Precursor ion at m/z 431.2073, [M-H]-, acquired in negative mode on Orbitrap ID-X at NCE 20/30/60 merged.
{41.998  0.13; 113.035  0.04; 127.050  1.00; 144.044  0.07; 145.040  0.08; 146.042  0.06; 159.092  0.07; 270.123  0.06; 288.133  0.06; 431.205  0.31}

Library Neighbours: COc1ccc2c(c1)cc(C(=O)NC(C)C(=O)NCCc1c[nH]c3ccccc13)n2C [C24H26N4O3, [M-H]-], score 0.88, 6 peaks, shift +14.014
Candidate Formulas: C16H36N2O9S (+1.0 ppm), C17H29FN6O6 (+3.0 ppm), C25H28N4O3 (-3.6 ppm), C21H32N6S2 (+3.7 ppm); 63 CHNOPSFCl formulas within 5 ppm
Formula: C25H28N4O3
Precursor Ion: C25H27N4O3-
Fragments: 159.092 C10H11N2-; 127.050 C5H7N2O2-; 41.998 CNO-
Smiles: CCC(NC(=O)c1cc2cc(OC)ccc2n1C)C(=O)NCCc1c[nH]c2ccccc12
